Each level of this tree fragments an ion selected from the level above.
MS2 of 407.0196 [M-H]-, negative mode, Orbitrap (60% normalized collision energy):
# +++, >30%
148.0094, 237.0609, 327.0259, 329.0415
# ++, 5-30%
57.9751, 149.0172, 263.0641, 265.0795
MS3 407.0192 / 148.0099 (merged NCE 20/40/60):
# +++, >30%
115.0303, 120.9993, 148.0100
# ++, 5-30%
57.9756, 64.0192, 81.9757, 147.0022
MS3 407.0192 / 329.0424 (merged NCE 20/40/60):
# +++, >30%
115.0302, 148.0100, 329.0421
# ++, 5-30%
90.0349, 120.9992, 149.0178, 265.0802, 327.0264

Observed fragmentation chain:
C17H15N2O4S3-, minus C10H11O4S2 gives C7H4N2S-
C17H15N2O4S3-, minus CH2O2S gives C16H13N2O2S2-
{"formula": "C17H16N2O4S3", "smiles": "CS(=O)(=O)c1nc2ccc(NS(=O)(=O)c3ccc4c(c3)CCC4)cc2s1"}
